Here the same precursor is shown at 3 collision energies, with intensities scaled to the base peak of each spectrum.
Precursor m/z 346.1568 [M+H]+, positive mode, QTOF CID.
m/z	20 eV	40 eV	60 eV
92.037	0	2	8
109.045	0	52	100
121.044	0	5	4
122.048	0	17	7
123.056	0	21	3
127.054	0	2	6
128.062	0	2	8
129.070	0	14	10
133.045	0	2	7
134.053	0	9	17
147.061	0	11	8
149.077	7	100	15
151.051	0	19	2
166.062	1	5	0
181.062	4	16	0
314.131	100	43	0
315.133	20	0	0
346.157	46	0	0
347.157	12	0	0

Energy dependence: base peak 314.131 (C17H17FN3O2+) at low CE -> 109.045 (C7H6F+) at high CE.
Which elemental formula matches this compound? C18H20FN3O3. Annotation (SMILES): c1(C(=O)N2CCCC2c2cccc(F)c2)ccc(=O)n(CCOC)n1.
